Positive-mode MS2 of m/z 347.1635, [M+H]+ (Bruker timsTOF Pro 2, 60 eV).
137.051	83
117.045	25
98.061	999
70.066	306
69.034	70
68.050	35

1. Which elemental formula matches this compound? C16H19FN6O2
2. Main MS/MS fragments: 137.051 C7H6FN2+, 98.061 C5H8NO+, 70.066 C4H8N+, 69.034 C4H5O+, 68.050 C4H6N+
3. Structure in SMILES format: CC(C)n1nnnc1-c1ccc(NC(=O)CN2CCCC2=O)cc1F
